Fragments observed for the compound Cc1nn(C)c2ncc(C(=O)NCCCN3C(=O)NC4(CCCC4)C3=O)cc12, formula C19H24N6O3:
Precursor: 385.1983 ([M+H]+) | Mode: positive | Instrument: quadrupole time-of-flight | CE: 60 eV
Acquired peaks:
(174.067 999)  (146.072 990)  (119.061 211)  (105.045 105)  (92.050 71)  (118.040 58)  (78.034 55)  (131.048 53)
CCS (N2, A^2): 200.4
